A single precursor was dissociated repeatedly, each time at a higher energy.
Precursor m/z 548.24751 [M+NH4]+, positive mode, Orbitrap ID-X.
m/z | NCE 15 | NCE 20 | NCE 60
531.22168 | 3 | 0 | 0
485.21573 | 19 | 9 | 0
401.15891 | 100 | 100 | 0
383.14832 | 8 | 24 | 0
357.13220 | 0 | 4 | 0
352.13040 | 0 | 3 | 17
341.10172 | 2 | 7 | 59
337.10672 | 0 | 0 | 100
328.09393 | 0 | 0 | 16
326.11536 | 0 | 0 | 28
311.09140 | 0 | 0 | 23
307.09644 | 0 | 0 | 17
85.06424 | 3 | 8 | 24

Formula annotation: C28H34O10
Compound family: Tannins
Structure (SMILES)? COc1cc2c(c(OC)c1OC)-c1c3cc4c(c1OCC(C)C(C)(O)C(=O)OC2C(C)(O)C(C)C3)OCO4
Known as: Gomisin D
Primary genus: Schisandra
